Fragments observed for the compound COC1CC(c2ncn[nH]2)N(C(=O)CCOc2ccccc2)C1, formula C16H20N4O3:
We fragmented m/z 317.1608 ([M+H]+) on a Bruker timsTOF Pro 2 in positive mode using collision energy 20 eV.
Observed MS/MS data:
strong (>30%): 317.1613 169.1093
medium (5-30%): 223.1192 100.0765
weak (<5%): 222.1126 149.0605 137.0828
Ion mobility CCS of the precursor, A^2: 171.2
